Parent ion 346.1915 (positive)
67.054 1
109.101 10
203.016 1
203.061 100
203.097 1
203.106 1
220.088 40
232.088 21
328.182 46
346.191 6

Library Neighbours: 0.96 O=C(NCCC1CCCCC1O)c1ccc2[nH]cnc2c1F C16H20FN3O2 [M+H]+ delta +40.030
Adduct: [M+H]+
Neutral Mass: 345.1853
Formula: C19H24FN3O2
Fragments: 328.182 C19H23FN3O+, 232.088 C12H11FN3O+, 220.088 C11H11FN3O+, 203.061 C11H8FN2O+, 109.101 C8H13+
Neutral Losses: H2O (water) to 328.182
Smiles: c1(-c2ccc(F)c(C(=O)NCC3(C)CCCCC3O)c2)cnn(C)c1
Name: 2-fluoro-N-[(2-hydroxy-1-methylcyclohexyl)methyl]-5-(1-methyl-1H-pyrazol-4-yl)benzamide
Instrument: Orbitrap ID-X
Collision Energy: NCE 20%
